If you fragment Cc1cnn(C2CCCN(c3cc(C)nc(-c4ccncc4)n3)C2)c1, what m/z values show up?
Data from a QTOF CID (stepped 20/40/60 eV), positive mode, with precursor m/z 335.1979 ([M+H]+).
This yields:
{"peak_list": {"80.050": [34, "C5H6N+"], "105.045": [44, "C6H5N2+"], "170.072": [71, "C10H8N3+"], "198.103": [20, "C12H12N3+"], "199.099": [104, "C11H11N4+"], "211.099": [20, "C12H11N4+"], "225.114": [573, "C13H13N4+"], "253.146": [857, "C15H17N4+"], "335.199": [999, "C19H23N6+"]}}
CCS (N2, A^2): 180.2
